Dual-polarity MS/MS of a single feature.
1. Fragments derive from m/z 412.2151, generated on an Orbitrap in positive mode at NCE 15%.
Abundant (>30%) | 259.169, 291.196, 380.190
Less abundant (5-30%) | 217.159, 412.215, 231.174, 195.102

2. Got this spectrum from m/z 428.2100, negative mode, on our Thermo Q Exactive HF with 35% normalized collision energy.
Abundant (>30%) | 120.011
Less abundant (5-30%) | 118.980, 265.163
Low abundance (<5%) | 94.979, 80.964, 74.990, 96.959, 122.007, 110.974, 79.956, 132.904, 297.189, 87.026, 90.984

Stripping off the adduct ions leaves 429.2184 from 412.2151 as [M+H-H2O]+, 429.2173 from 428.2100 as [M-H]-.
So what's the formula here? C21H35NO6S. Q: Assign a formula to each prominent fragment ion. from the [M+H-H2O]+ precursor, 380.190 C20H30NO4S+; 291.196 C18H27O3+; 259.169 C17H23O2+; 231.174 C16H23O+. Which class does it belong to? Phenylpropanoids and polyketides / Macrolides and analogues. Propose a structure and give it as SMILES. COC1C=CC(C)(O)C(SCC(N)C(=O)O)CC(=O)OC(C)C(C)CCC=C1C.
